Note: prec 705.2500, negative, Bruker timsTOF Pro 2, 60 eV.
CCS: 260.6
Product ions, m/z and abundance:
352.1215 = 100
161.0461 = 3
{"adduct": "[2M-H]-", "formula": "C18H16FN5O2", "precursor_ion": "C36H31F2N10O4-", "fragments": "352.1215 C18H15FN5O2-"}
